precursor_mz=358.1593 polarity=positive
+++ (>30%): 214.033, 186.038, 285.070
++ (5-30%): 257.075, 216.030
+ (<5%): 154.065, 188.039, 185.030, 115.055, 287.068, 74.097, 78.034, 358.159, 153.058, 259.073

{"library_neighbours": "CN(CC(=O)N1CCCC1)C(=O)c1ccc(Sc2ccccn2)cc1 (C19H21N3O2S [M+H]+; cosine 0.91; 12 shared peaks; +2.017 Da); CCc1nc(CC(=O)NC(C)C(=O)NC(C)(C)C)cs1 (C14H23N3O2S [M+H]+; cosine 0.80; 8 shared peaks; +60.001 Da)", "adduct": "[M+H]+", "neutral_mass": "357.1511", "candidate_formulas": "C11H25ClFN7OS (+1.8 ppm), C9H24FN9OS2 (-2.5 ppm), C19H23N3O2S (+2.6 ppm), C11H27N5O4S2 (+4.4 ppm); 65 CHNOPSFCl formulas within 10 ppm", "formula": "C19H23N3O2S", "precursor_ion": "C19H24N3O2S+", "fragments": "285.070 C15H13N2O2S+, 257.075 C14H13N2OS+, 214.033 C12H8NOS+, 186.038 C11H8NS+, 185.030 C11H7NS+", "groups": "amide, benzene ring, pyridine", "smiles": "CC(NC(=O)c1ccc(Sc2ccccn2)cc1)C(=O)NC(C)(C)C", "name": "N-tert-butyl-2-{[4-(pyridin-2-ylsulfanyl)phenyl]formamido}propanamide", "instrument": "Bruker timsTOF Pro 2", "collision_energy": "20/40/60 eV combined", "ccs": "181.7"}
